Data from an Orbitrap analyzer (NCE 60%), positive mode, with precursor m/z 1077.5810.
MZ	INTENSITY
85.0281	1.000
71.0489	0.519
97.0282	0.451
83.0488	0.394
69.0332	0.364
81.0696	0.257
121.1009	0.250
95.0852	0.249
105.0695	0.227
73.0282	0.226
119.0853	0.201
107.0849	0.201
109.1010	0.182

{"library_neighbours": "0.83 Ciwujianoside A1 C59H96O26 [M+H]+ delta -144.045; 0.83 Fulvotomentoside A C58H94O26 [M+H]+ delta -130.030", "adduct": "[M+H]+", "formula": "C53H88O22", "fragments": "97.0282 C5H5O2+; 85.0281 C4H5O2+; 71.0489 C4H7O+", "np_class": "Terpenoids; Triterpenoids; Oleanane triterpenoids", "smiles": "CC1OC(OC2C(OC3COC(OC4CCC5(C)C(CCC6(C)C5CCC57OCC8(CCC(C)(CO)CC85)C(O)CC67C)C4(C)C)C(OC4OC(CO)C(O)C(O)C4O)C3O)OC(CO)C(O)C2O)C(O)C(O)C1O", "name": "ardisicrenoside A", "main_genus": "Ardisia"}
